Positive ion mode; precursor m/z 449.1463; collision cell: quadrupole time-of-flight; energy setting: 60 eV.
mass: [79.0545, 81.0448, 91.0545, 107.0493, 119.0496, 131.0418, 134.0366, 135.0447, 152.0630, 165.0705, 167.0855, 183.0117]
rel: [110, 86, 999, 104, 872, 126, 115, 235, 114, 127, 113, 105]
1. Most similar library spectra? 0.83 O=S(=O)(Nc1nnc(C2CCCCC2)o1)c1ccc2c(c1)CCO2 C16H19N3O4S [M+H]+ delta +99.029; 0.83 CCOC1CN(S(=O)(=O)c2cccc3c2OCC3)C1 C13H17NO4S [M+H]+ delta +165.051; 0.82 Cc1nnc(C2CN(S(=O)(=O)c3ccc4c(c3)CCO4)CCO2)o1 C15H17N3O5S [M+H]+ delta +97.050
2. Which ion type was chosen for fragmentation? [M+H]+
3. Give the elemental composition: C21H22F2N4O3S
4. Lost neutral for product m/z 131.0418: C16H18N2O3S
5. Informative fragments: 91.0545 = benzyl/tropylium
6. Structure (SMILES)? C(NS(=O)(=O)c1ccc(C)c(C(=O)N(C)Cc2nccn2C(F)F)c1)c1ccccc1
